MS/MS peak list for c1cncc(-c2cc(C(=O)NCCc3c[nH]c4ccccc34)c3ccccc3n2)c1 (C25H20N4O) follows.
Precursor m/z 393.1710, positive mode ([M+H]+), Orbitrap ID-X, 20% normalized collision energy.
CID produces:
strong (>30%): 393.1706 [C25H21N4O+]
medium (5-30%): 144.0802 [C10H10N+]
weak (<5%): 233.0705 [C15H9N2O+] 250.0971 [C15H12N3O+]
